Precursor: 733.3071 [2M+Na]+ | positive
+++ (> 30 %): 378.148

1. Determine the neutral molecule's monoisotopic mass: 355.1584
2. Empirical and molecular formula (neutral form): C21H22FNO3
3. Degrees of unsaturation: 11
4. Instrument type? Bruker timsTOF Pro 2
5. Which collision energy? 40 eV
6. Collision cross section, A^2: 268.1
